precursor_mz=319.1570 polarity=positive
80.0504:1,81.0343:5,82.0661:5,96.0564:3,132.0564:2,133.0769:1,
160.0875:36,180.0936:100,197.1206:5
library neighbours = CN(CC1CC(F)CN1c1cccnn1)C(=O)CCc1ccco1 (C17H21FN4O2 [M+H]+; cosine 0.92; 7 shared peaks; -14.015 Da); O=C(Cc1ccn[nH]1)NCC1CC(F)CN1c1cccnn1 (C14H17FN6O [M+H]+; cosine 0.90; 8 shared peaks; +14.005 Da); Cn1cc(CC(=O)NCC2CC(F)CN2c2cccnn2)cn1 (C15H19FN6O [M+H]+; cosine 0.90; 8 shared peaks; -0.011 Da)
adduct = [M+H]+
formula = C16H19FN4O2
fragments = 197.1206 C9H14FN4+, 180.0936 C9H11FN3+, 82.0661 C5H8N+
smiles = O=C(CCc1ccco1)NCC1CC(F)CN1c1cccnn1
instrument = Bruker timsTOF Pro 2
collision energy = 40 eV
ccs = 169.9
